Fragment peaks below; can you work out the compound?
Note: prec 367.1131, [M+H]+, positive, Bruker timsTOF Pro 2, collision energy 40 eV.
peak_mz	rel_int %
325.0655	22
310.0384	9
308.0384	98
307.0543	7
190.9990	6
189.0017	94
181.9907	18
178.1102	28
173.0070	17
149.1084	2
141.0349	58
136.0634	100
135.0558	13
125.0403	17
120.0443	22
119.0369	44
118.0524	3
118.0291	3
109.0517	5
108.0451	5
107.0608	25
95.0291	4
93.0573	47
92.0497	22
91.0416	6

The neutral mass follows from [M+H]+ as 367.1131 - 1.0073 = 366.1058 Da.
Formula: C17H19FN2O4S, +2.4 ppm, RDBE 9 (one of 132 candidates at 10 ppm).
Subformula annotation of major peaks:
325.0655 C14H14FN2O4S+, loss of propene (C3H6)
308.0384 C14H11FNO4S+, loss of C3H9N
189.0017 C7H6FO3S+, loss of C10H14N2O
178.1102 C10H14N2O+, loss of C7H6FO3S
136.0634 C7H8N2O+, loss of C10H12FO3S
119.0369 C7H5NO+, loss of C10H15FNO3S
107.0608 C6H7N2+, loss of C11H13FO4S
93.0573 C6H7N+, loss of C11H13FNO4S
92.0497 C6H6N+, loss of C11H14FNO4S
What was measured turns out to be O=S(=O)(Nc1ccc(C(=O)NC(C)C)cc1)c1ccc(OC)cc1F, i.e. C17H19FN2O4S.
